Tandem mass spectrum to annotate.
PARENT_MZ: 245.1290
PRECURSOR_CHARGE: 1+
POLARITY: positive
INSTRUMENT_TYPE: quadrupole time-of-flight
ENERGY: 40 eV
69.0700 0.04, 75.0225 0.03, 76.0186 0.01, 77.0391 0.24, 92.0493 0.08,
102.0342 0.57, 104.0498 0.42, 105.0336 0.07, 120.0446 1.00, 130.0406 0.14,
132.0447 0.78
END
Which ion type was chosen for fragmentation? [M+H]+. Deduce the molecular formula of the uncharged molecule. C14H16N2O2. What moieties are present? amide; nitrile; benzene ring. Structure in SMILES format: C(Oc1ccccc1C#N)C(=O)NC1CCCC1.
